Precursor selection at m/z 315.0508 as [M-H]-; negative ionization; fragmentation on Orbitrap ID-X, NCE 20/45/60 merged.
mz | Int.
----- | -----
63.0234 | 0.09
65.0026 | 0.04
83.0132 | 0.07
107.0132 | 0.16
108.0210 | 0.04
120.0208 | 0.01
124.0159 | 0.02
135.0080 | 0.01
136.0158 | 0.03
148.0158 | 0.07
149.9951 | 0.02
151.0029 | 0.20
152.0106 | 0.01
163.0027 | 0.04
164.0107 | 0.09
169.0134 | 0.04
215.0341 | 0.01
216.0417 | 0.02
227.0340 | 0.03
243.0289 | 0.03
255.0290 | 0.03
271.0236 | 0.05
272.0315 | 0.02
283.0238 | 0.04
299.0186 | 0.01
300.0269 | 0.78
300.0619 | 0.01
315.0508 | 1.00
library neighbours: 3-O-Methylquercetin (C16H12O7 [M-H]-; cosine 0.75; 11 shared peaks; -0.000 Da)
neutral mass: 316.0583
formula: C16H12O7
diagnostic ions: 151.0029 = flavonoid A-ring RDA ion (1,3A-)
class: Phenylpropanoids and polyketides > Flavonoids
np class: Shikimates and Phenylpropanoids; Flavonoids; Flavonols
smiles: COc1ccc(-c2oc3cc(O)cc(O)c3c(=O)c2O)cc1O
name: Tamarixetin
